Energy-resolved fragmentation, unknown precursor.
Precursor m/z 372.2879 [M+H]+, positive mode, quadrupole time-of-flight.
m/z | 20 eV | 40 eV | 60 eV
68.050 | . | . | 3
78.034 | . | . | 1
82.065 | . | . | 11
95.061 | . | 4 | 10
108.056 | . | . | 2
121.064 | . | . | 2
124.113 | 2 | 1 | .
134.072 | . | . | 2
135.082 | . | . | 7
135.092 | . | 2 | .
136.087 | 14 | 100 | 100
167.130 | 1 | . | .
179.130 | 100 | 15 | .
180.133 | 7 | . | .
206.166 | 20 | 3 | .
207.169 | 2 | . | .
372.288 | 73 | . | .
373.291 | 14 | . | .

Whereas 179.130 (C9H15N4+) is the most intense fragment under gentle conditions, 136.087 (C7H10N3+) prevails under harsh ones.
MS2 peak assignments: 206.166 C12H20N3+, 179.130 C9H15N4+, 136.087 C7H10N3+, 95.061 C5H7N2+, 82.065 C5H8N+
MolecularFormula: C20H33N7
Proposed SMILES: N1(CC)CCCC(CN(C)Cc2nnc(C3CC3)n2C)C1c1cnn(C)c1
